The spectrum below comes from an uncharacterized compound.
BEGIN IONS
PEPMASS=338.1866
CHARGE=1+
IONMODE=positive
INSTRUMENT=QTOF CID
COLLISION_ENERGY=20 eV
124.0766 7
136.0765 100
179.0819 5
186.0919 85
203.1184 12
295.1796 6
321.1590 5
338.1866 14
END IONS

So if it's [M+H]+, the molecule itself is 338.1866 - 1.0073 = 337.1793 Da.
Mass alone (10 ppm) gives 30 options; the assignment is C20H23N3O2, error +0.9 ppm, RDBE 11.
Explained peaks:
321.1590 C20H21N2O2+, loss of ammonia (H3N)
203.1184 C12H15N2O+, loss of C8H9NO
186.0919 C12H12NO+, loss of C8H12N2O
179.0819 C9H11N2O2+, loss of C11H13N
136.0765 C8H10NO+, loss of C12H14N2O
124.0766 C7H10NO+, loss of C13H14N2O
Here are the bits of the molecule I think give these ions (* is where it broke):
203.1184 *NC(=O)c1cn(CCC)c2ccccc12
186.0919 *C(=O)c1cn(CCC)c2ccccc12
179.0819 *C(=O)NCc1c(C)cc(C)[nH]c1=O
136.0765 *Cc1c(C)cc(C)[nH]c1=O
Structure: CCCn1cc(C(=O)NCc2c(C)cc(C)[nH]c2=O)c2ccccc21 (C20H23N3O2).
